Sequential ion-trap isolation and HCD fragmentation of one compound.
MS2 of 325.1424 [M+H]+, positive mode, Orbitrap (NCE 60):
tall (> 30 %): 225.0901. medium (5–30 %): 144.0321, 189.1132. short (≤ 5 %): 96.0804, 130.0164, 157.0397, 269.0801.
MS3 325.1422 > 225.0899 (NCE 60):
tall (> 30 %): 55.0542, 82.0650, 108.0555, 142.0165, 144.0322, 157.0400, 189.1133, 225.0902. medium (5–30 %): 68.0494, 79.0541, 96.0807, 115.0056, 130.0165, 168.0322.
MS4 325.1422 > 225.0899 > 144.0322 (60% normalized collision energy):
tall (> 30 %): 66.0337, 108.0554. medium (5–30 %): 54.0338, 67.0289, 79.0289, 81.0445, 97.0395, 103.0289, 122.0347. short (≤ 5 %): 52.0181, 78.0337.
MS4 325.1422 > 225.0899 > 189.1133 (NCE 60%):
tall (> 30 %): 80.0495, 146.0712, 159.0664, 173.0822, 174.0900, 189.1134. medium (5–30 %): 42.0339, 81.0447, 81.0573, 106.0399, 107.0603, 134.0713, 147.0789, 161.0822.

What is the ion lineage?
C15H22ClN4O2+ -(C5H8O2)-> C10H14ClN4+ -(C5H7N)-> C5H7ClN3+
C15H22ClN4O2+ -(C5H8O2)-> C10H14ClN4+ -(ClH)-> C10H13N4+
Anyone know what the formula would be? C15H21ClN4O2. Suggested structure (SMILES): CC(C)(C)OC(=O)N1C2CCC1CN(c1ccnc(Cl)n1)C2.
